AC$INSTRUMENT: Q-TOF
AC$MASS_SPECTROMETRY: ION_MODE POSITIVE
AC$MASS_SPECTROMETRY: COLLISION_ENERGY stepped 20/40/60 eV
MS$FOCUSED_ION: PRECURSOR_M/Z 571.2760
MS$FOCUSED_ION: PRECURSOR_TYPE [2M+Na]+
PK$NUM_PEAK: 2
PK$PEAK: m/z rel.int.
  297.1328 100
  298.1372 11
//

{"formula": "C14H18N4O2", "fragments": "297.1328 C14H18N4NaO2+"}
